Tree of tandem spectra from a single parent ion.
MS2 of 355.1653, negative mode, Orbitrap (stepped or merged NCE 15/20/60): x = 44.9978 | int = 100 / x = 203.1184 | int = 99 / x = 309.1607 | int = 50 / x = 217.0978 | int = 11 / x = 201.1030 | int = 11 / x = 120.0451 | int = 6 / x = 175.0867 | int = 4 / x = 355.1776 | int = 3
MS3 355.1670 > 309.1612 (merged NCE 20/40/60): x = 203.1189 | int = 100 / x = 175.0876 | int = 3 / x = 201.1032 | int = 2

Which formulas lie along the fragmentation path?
C20H23N2O4- -(CH2O2)-> C19H21N2O2-
{"adduct": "[M+HCOO]-", "formula": "C19H22N2O2", "smiles": "O=C(NC(c1ccccc1)C(O)c1ccccc1)C1CCCN1"}
